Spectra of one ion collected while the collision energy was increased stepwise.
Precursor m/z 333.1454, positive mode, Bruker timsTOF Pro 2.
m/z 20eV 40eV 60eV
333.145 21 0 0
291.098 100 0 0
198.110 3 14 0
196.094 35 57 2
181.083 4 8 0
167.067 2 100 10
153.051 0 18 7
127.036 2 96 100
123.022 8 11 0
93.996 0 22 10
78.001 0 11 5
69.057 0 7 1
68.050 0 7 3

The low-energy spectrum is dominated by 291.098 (C12H17F2N2O2S+), the high-energy spectrum by 127.036 (C7H5F2+).
Precursor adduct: [M+H]+
Which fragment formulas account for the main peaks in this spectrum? 291.098 C12H17F2N2O2S+; 198.110 C11H14F2N+; 196.094 C11H12F2N+; 167.067 C10H9F2+; 153.051 C9H7F2+; 127.036 C7H5F2+; 123.022 C2H7N2O2S+; 93.996 CH4NO2S+
Suggest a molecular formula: C15H22F2N2O2S
Enter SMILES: CC(C)N(C)S(=O)(=O)N1CCCC(c2cc(F)ccc2F)C1
Compound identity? 3-(2,5-difluorophenyl)-N-methyl-N-(propan-2-yl)piperidine-1-sulfonamide
